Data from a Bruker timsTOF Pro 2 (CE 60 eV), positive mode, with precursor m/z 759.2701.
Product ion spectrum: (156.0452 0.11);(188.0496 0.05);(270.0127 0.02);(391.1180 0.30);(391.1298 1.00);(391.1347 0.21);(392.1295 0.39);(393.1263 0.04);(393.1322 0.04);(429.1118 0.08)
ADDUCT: [2M+Na]+
NEUTRAL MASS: 368.1406
FORMULA: C17H24N2O5S
FRAGMENTS: 391.1298 C17H24N2NaO5S+
GROUPS: ester, amide, methoxy, sulfonamide, benzene ring, piperidine
SMILES: S(=O)(=O)(c1ccc(CC(=O)NCCC(=O)OC)cc1)N1CCCCC1
